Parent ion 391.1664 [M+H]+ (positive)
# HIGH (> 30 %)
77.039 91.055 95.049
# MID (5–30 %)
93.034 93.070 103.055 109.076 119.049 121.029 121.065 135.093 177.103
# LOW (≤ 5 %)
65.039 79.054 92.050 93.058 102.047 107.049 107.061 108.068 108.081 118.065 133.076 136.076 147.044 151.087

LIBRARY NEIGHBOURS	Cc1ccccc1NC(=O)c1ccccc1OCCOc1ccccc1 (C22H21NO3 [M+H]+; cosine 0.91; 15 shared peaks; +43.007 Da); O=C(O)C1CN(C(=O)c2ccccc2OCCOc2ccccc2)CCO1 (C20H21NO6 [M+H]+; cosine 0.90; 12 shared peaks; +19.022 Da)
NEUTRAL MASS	390.1580
FORMULA	C23H22N2O4
GROUPS	amide; benzene ring
SMILES	c1cccc(OCCOc2ccccc2C(=O)Nc2ccc(NC(C)=O)cc2)c1
INSTRUMENT	Bruker timsTOF Pro 2
COLLISION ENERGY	60 eV
CCS	193.2
